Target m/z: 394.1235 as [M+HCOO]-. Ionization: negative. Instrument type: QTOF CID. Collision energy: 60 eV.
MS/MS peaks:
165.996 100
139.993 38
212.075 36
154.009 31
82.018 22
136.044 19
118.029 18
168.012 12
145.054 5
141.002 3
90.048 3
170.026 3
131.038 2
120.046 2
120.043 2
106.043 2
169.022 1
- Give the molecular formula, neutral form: C14H21F2N3O3S
- SMILES: O=S(=O)(c1ccc(CNC(=O)NCC(F)F)cc1)N(C)C(C)C
